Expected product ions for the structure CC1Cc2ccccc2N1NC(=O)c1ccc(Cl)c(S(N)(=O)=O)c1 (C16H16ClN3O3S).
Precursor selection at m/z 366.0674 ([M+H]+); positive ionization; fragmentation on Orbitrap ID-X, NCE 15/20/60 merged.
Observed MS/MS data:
65.038 2
91.054 42 C7H7+
105.070 3 C8H9+
109.065 4
117.057 27 C8H7N+
118.065 3 C8H8N+
132.080 100 C9H10N+
